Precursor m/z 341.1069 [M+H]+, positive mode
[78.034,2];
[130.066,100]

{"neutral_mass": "340.0994", "formula": "C17H16N4O2S", "smiles": "O=S(=O)(c1cccnc1)N1CC(n2cccn2)Cc2ccccc21", "instrument": "Bruker timsTOF Pro 2", "collision_energy": "40 eV", "ccs": "172.1"}
